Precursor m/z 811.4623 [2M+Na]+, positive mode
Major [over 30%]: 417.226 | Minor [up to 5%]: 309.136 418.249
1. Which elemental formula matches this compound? C23H30N4O2
2. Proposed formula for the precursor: C46H60N8NaO4+
3. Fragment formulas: 417.226 C23H30N4NaO2+
4. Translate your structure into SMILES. Cc1nc2ccccc2c(C)c1CC(=O)N1CCN(CC(=O)N2CCCC2)CC1
5. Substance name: 2-{4-[2-(2,4-dimethylquinolin-3-yl)acetyl]piperazin-1-yl}-1-(pyrrolidin-1-yl)ethan-1-one
6. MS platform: Bruker timsTOF Pro 2
7. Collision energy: 20 eV
8. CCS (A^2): 270.8
